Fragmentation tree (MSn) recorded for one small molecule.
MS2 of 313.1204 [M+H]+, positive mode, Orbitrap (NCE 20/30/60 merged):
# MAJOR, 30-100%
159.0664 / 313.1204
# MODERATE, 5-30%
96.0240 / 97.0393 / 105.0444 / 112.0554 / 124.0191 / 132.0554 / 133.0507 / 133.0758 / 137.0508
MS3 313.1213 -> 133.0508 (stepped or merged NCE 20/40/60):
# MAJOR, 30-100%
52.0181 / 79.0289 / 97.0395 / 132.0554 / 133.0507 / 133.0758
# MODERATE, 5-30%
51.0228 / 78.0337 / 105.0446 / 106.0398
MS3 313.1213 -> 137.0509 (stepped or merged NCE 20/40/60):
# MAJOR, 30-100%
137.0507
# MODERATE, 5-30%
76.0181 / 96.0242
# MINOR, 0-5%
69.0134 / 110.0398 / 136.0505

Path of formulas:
C15H14FN6O+ -(C9H9FN2O)-> C6H5N4+
C15H14FN6O+ -(C8H8N4O)-> C7H6FN2+
1. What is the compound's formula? C15H13FN6O
2. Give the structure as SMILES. CN(C(=O)c1ccncc1F)C1CN(c2nccnc2C#N)C1
